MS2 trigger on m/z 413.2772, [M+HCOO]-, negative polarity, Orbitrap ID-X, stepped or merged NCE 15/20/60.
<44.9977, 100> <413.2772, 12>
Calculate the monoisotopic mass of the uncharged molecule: 368.2787
Candidate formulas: C19H36N4O3 (+0.7 ppm), C16H37FN4O4 (-2.4 ppm), C14H37ClN8O (+3.0 ppm); 7 CHNOPSFCl formulas within 5 ppm
Q: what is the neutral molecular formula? C19H36N4O3
Resolved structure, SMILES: CC(CNC(=O)NCC1(N2CCOCC2)CCCCC1)N1CCOCC1
